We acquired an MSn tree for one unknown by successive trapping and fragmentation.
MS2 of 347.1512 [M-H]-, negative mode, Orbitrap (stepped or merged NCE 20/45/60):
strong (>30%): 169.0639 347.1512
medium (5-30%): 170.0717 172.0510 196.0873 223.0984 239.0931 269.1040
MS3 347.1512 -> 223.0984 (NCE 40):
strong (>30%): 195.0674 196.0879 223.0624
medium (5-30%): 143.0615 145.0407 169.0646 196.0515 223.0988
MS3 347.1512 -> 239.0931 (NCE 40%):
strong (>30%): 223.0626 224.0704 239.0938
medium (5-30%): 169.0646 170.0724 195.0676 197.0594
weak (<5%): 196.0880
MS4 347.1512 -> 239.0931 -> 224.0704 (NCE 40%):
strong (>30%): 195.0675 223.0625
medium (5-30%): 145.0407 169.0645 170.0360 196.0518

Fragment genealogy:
C20H19N4O2- -(C7H8O2)-> C13H11N4-
C20H19N4O2- -(C7H8O)-> C13H11N4O- -(CH3)-> C12H8N4O-
{"formula": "C20H20N4O2", "smiles": "CC(NC(=O)c1ccc(Nc2ncccn2)cc1)C(O)c1ccccc1"}
